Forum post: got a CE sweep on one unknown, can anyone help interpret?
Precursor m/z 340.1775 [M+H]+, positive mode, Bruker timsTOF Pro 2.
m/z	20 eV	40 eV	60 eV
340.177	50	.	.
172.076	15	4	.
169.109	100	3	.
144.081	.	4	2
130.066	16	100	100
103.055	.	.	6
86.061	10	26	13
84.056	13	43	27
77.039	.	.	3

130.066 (C9H8N+) becomes the base peak at high energy, while 169.109 (C7H13N4O+) holds that role at low energy.
Question: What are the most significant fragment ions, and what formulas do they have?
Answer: 172.076 C11H10NO+, 169.109 C7H13N4O+, 130.066 C9H8N+, 86.061 C4H8NO+, 84.056 C3H6N3+
Question: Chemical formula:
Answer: C18H21N5O2
Question: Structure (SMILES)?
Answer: Cn1ncnc1C1COCCN1C(=O)CCc1ccc2[nH]ccc2c1
